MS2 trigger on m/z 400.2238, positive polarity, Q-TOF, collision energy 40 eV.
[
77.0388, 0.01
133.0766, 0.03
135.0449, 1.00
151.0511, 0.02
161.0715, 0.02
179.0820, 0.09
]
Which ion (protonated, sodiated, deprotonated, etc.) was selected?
[M+H]+
Mass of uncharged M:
399.2158
What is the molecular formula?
C22H29N3O4
Major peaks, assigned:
179.0820 C9H11N2O2+; 135.0449 C8H7O2+
What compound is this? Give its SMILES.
CCN(Cc1ccc2c(c1)OCO2)C(=O)C1CCCOC1c1ccnn1C(C)C
Identify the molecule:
(2R,3R)-N-[(1,3-dioxaindan-5-yl)methyl]-N-ethyl-2-[1-(propan-2-yl)-1H-pyrazol-5-yl]oxane-3-carboxamide
